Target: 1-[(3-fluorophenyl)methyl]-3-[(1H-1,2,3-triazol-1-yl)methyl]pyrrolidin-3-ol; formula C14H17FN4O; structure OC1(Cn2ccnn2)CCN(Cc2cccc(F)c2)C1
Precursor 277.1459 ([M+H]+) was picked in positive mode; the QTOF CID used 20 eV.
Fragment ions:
strong (>30%): 109.046 [C7H6F+] 190.103 [C12H13FN+] 277.146 [C14H18FN4O+]
medium (5-30%): 138.071 [C8H9FN+] 192.118 [C12H15FN+] 208.114 [C12H15FNO+]
weak (<5%): 82.066 [C5H8N+] 178.102 [C11H13FN+]
Ion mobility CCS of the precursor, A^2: 159.3
